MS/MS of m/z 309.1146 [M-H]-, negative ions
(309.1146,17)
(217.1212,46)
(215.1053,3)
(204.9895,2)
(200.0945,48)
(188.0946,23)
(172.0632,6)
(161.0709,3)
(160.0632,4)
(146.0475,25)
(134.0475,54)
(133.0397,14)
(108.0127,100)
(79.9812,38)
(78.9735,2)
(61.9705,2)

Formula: C12H18N6O2S
Fragments: 217.1212 C10H13N6-; 200.0945 C10H10N5-; 188.0946 C9H10N5-; 172.0632 C8H6N5-; 146.0475 C6H4N5-; 134.0475 C5H4N5-; 108.0127 C2H6NO2S-; 79.9812 H2NO2S-
Diagnostic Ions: 134.0475 = deprotonated adenine
Smiles: CCS(=O)(=O)NC1CCN(c2ncnc3nc[nH]c23)CC1
Instrument: Orbitrap ID-X
Collision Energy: 45% (normalized)
